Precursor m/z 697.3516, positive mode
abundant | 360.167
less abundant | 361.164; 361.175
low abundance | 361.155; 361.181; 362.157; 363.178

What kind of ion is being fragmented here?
[2M+Na]+
Which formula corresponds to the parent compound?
C20H23N3O2
Formula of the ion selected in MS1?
C40H46N6NaO4+
Instrument:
Bruker timsTOF Pro 2
Energy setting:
40 eV
CCS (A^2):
250.6
